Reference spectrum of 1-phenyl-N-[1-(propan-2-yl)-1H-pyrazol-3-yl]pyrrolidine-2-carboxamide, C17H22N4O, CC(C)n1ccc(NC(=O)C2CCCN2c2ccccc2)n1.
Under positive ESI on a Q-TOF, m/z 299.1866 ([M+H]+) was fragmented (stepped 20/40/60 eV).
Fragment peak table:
small peaks [0-5%]: 144.0813 [C10H10N+] / 299.1874 [C17H23N4O+] | mid-size peaks [5-30%]: 77.0395 [C6H5+] / 104.0500 [C7H6N+] | big peaks [30-100%]: 146.0973 [C10H12N+]
